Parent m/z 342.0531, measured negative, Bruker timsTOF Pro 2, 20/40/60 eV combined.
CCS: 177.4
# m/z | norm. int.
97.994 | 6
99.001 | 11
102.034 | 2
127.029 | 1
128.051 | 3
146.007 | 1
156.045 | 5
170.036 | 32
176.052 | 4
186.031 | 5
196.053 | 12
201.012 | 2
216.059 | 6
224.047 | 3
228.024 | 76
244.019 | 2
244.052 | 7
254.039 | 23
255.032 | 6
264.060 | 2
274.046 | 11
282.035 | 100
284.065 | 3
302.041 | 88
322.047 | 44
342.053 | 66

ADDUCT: [M-H]-
NEUTRAL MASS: 343.0602
CANDIDATE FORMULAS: C14H12F3N3O2S (+0.4 ppm), C11H10F5N3O4 (+3.6 ppm), C13H20Cl2FNO2S (+8.1 ppm), C18H12F2NO2P (+8.8 ppm); 99 CHNOPSFCl formulas within 10 ppm
FORMULA: C14H12F3N3O2S
FRAGMENTS: 322.047 C14H10F2N3O2S-, 302.041 C14H9FN3O2S-, 282.035 C14H8N3O2S-, 274.046 C13H9FN3OS-, 254.039 C13H8N3OS-, 228.024 C11H6N3OS-, 176.052 C10H7FNO-, 156.045 C10H6NO-
NEUTRAL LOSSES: FH (hydrogen fluoride) to 322.047
SMILES: O=C(CCC(F)(F)F)Nc1ccc(C(=O)Nc2nccs2)cc1
